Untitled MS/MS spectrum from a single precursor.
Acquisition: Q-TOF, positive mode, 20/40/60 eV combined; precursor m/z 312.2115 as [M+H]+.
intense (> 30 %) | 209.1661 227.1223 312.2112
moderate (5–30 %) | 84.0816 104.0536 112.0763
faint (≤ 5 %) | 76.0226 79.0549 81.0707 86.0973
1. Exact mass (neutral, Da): 311.2031
2. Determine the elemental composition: C16H29N3OS
3. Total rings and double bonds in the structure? 4
4. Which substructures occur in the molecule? tertiary amine, urea, thioether
5. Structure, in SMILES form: CN(C(=O)NCC1(N2CCSCC2)CCCC1)C1CCC1
